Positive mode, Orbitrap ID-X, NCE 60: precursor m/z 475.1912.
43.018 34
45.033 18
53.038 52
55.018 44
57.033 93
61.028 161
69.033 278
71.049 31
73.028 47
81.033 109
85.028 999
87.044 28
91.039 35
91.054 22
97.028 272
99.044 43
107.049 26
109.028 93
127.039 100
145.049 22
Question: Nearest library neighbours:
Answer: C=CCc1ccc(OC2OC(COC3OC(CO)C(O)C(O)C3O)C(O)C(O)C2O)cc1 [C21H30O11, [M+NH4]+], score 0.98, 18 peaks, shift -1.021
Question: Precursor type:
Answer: [M+NH4]+
Question: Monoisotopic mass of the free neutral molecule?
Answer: 457.1584
Question: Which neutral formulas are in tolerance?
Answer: C20H27NO11 (-2.3 ppm), C16H23F4N5O6 (-2.3 ppm), C21H32Cl2F3NS (-2.4 ppm), C21H29Cl2F4NO (+2.5 ppm), C20H29ClF4NO2P (+2.9 ppm); 118 CHNOPSFCl formulas within 5 ppm
Question: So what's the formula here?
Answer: C20H27NO11
Question: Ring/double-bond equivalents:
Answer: 8
Question: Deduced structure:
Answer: OCC1OC(OCC2OC(OC(C#N)c3ccccc3)C(O)C(O)C2O)C(O)C(O)C1O
Question: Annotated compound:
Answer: amygdalin
